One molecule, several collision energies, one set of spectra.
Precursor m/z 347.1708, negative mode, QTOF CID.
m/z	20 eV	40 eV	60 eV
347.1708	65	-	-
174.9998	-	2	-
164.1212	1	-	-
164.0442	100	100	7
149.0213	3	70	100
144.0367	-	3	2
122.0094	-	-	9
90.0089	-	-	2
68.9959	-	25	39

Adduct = [M-H]-
Fragments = 164.0442 C5H5F3N3-, 68.9959 CF3-
Formula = C15H23F3N4O2
Smiles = Cn1cc(NC(=O)NCCC2CCC(C)(C)CO2)c(C(F)(F)F)n1
